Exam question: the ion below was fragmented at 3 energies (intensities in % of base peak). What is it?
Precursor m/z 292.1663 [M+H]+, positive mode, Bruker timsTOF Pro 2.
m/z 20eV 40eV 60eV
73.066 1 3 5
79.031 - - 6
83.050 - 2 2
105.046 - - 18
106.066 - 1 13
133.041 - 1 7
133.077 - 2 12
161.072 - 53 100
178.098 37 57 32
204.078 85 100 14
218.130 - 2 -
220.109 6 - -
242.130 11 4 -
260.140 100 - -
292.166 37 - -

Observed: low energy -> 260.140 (C14H18N3O2+) base peak; high energy -> 161.072 (C9H9N2O+) base peak.
fragments	260.140 C14H18N3O2+; 242.130 C14H16N3O+; 204.078 C10H10N3O2+; 178.098 C9H12N3O+; 161.072 C9H9N2O+; 133.077 C8H9N2+; 105.046 C6H5N2+
formula	C15H21N3O3
smiles	COC(C)(C)CC(=O)Nc1ccc(N2CCCC2=O)cn1
